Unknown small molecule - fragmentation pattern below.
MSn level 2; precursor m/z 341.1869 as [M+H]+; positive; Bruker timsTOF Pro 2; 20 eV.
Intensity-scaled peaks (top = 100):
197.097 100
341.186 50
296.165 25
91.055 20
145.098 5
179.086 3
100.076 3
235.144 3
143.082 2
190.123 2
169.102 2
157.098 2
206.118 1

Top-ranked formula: C20H24N2O3
Candidate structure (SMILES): COC1CC(C(N)=O)N(Cc2ccccc2OCc2ccccc2)C1
